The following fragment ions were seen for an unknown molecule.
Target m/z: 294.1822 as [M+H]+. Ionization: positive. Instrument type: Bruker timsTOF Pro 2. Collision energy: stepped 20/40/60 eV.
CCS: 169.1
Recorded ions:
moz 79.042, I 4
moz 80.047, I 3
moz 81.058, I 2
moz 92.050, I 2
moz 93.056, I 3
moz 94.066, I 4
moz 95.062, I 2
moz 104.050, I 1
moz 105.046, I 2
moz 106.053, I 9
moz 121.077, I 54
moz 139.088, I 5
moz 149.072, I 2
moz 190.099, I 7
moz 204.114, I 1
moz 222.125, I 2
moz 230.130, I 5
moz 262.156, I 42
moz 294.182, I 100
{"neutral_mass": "293.1739", "precursor_ion": "C15H24N3O3+", "fragments": "262.156 C14H20N3O2+; 230.130 C13H16N3O+; 190.099 C10H12N3O+; 121.077 C7H9N2+; 106.053 C6H6N2+; 94.066 C6H8N+; 79.042 C5H5N+", "neutral_losses": "CH4O (methanol) to 262.156", "formula": "C15H23N3O3", "rdbe": "6", "groups": "amide, methoxy, pyridine, pyrrolidine", "smiles": "COCC1CC(OC)CN1C(=O)c1cc(N(C)C)ccn1"}
